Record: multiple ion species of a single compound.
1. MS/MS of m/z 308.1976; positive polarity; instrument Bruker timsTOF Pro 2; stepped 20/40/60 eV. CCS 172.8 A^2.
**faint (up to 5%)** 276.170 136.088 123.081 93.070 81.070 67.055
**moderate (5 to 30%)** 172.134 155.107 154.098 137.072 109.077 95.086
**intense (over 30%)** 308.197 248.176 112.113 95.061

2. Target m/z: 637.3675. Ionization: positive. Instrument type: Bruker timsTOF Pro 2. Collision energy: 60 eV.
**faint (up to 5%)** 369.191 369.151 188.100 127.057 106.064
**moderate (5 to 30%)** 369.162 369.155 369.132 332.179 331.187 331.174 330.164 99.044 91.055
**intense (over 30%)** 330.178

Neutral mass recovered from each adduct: 307.1903 from 308.1976 as [M+H]+; 307.1891 from 637.3675 as [2M+Na]+.
formula: C16H25N3O3
fragments: from the [2M+Na]+ precursor, 330.178 C16H25N3NaO3+; 99.044 C5H7O2+; 91.055 C7H7+
smiles: O=C(OC)C1(NC(=O)CCc2ccnn2C)CCCCCC1
name: methyl 1-[3-(1-methyl-1H-pyrazol-5-yl)propanamido]cycloheptane-1-carboxylate
